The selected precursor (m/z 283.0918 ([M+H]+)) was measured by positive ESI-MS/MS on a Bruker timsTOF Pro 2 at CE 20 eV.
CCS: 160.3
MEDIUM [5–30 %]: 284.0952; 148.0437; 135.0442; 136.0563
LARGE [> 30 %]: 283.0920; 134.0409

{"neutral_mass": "282.0838", "precursor_ion": "C13H16FN2O2S+", "fragments": "148.0437 C5H10NO2S+, 136.0563 C8H7FN+, 134.0409 C8H5FN+", "formula": "C13H15FN2O2S", "rdbe": "7", "groups": "tertiary amine, nitrile, benzene ring, aryl fluoride", "smiles": "N#Cc1cc(F)ccc1CN1CCCS(=O)(=O)CC1", "name": "2-[(1,1-dioxo-1lambda6,4-thiazepan-4-yl)methyl]-5-fluorobenzonitrile"}
